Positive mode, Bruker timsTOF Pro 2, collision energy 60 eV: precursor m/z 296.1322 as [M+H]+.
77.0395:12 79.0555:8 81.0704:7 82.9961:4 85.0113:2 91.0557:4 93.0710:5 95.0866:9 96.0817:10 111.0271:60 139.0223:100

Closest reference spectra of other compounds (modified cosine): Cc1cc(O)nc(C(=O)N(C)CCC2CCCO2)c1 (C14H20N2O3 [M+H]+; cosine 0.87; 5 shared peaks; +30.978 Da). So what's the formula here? C15H21NO3S. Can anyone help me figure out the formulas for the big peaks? 139.0223 C7H7OS+, 111.0271 C6H7S+, 96.0817 C6H10N+, 95.0866 C7H11+, 77.0395 C6H5+. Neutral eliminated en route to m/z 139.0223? C8H15NO2. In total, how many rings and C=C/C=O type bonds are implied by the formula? 6. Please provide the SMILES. Cc1scc(C(=O)N2CCCC(CCC(=O)O)C2)c1C.
